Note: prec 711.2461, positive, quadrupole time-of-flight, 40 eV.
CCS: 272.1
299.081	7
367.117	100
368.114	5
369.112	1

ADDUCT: [2M+Na]+
FORMULA: C20H16N4O2
FRAGMENTS: 367.117 C20H16N4NaO2+
RDBE: 15
SMILES: O=C(Nc1ccccc1Cn1cccn1)c1cc(-c2ccccc2)on1
